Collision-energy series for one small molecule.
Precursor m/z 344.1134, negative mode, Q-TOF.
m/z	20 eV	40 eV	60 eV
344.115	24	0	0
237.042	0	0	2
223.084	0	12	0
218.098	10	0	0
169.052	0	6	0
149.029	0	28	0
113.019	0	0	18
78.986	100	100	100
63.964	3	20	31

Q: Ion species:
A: [M-H]-
Q: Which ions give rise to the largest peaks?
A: 149.029 C5H9O3S-; 113.019 C6H3F2-; 78.986 CH3O2S-; 63.964 O2S-
Q: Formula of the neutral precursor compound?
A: C16H21F2NO3S
Q: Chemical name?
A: N-[cyclopentyl(2,4-difluorophenyl)methyl]-3-methanesulfonylpropanamide
Q: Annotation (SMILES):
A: CS(=O)(=O)CCC(=O)NC(c1ccc(F)cc1F)C1CCCC1
